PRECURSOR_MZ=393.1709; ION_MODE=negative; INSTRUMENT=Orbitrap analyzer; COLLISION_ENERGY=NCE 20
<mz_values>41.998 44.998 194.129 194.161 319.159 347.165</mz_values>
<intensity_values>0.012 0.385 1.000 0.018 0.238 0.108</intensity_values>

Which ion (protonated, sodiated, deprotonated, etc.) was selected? [M+HCOO]-. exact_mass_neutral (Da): 348.1732. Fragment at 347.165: C16H23N6OS-. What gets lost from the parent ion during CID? CH2O2 (formic acid from the adduct) to 347.165. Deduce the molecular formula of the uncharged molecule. C16H24N6OS. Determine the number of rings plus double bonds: 8. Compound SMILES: C1CCCC(CC(=O)NCCc2nc(C)cs2)(Cn2cnnn2)C1.
